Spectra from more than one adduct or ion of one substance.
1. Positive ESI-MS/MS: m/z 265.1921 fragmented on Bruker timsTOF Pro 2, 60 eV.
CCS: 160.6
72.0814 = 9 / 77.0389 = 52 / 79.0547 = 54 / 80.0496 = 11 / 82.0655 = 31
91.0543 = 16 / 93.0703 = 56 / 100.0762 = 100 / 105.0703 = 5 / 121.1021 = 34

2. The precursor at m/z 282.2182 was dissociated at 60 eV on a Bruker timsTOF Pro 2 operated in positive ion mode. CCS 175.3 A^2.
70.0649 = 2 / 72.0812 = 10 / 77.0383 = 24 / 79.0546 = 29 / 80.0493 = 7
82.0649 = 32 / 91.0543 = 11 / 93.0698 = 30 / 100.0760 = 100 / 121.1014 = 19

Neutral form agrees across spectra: 281.2114 from 265.1921 as [M+H-NH3]+, 281.2109 from 282.2182 as [M+H]+.
{"formula": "C15H27N3O2", "fragments": "from the [M+H]+ precursor, 100.0760 C5H10NO+, 93.0698 C7H9+, 82.0649 C5H8N+, 79.0546 C6H7+, 77.0383 C6H5+", "smiles": "CC1OCCNC1C(=O)NC1C2CCCC1CC(N)C2"}
